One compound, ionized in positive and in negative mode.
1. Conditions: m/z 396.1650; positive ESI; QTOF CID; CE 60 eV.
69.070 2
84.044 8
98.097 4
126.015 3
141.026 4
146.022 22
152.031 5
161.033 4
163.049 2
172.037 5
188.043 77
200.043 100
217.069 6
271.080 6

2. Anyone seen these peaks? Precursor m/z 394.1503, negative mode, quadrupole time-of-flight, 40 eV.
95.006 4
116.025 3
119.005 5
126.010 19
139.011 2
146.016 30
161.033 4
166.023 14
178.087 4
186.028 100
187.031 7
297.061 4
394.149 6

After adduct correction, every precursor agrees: 395.1577 from 396.1650 as [M+H]+; 395.1576 from 394.1503 as [M-H]-.
formula	C18H20F3N5O2
fragments	from the [M-H]- precursor, 297.061 C12H8F3N4O2-; 186.028 C7H3F3N3-; 178.087 C10H12NO2-; 166.023 C7H2F2N3-; 146.016 C7HFN3-
smiles	O=C(NCc1nnc2ccc(C(F)(F)F)cn12)C1CC(=O)N(C2CCCC2)C1
